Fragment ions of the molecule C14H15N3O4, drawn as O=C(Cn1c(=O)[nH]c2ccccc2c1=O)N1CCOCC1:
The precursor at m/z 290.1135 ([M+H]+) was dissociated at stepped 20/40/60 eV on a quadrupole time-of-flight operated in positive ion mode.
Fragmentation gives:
Big peaks (above 30% of base peak) | 146.024, 175.051, 203.046
Mid-size peaks (5-30%) | 88.076, 90.034
Small peaks (below 5%) | 290.114
CCS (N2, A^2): 160.9
